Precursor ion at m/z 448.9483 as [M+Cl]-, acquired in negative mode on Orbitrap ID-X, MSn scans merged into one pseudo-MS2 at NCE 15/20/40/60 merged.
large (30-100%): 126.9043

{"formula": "C16H15IO3S", "rdbe": "9", "smiles": "COc1ccc(CC(=O)O)cc1SCc1ccccc1I"}
